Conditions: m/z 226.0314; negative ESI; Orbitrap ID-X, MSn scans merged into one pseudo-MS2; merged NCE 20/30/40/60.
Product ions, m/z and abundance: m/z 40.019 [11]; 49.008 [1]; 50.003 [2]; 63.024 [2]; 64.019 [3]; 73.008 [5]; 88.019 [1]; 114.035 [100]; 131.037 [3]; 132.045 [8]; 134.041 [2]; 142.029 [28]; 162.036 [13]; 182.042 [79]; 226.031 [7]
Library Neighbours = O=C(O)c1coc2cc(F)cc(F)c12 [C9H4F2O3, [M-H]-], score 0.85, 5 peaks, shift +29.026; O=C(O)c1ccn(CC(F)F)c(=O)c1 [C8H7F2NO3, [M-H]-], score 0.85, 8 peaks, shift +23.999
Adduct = [M-H]-
Formula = C10H7F2NO3
Precursor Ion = C10H6F2NO3-
Neutral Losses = CO2 (carbon dioxide) to 182.042
Smiles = O=C(O)c1cc2c(OC(F)F)cccc2[nH]1
